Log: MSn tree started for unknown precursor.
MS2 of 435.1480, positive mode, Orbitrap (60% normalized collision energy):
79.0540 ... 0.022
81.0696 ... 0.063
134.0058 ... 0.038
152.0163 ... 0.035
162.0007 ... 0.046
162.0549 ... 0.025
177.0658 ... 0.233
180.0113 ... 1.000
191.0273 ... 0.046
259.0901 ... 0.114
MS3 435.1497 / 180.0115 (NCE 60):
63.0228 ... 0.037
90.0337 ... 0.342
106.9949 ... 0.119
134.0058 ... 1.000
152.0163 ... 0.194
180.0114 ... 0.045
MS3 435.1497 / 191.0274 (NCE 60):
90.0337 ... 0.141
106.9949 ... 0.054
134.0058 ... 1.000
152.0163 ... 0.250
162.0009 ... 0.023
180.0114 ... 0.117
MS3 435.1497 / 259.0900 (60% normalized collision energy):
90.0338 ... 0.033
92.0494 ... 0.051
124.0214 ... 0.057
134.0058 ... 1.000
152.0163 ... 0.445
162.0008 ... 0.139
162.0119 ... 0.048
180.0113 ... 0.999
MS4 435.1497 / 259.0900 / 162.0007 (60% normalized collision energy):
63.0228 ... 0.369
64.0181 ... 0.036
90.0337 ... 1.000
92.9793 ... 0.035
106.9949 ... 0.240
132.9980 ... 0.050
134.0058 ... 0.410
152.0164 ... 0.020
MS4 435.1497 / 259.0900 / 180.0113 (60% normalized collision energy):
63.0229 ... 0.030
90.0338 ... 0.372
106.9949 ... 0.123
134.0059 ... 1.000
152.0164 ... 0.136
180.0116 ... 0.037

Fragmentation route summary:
C23H23N4O3S+, minus C14H16N2O2 gives C9H7N2OS+
C23H23N4O3S+, minus C9H8N2O2 gives C14H15N2OS+, minus C6H11N gives C8H4NOS+
How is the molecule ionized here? [M+H]+
Formula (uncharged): C23H22N4O3S
Which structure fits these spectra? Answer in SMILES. COc1ccc2c(=O)n(CC3CCN(C(=O)c4nc5ccccc5s4)CC3)cnc2c1
Which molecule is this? 3-{[1-(1,3-benzothiazole-2-carbonyl)piperidin-4-yl]methyl}-7-methoxy-3,4-dihydroquinazolin-4-one
